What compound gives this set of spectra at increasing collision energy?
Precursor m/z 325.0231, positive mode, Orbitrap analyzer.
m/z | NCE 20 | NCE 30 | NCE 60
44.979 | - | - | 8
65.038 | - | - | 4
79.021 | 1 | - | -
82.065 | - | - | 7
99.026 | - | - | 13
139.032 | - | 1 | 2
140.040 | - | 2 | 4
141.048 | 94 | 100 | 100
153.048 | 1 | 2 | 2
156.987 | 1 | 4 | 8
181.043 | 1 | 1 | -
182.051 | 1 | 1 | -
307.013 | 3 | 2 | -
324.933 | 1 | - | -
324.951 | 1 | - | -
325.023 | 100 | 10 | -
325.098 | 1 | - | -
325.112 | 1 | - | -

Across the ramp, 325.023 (C14H14ClN2OS2+) is the base peak at the low end and 141.048 (C6H9N2S+) at the high end.
By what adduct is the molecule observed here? [M+H]+. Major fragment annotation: 141.048 C6H9N2S+. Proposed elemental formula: C14H13ClN2OS2. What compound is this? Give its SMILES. O=C(CSc1ccc(Cl)cc1)Nc1nc2c(s1)CCC2.
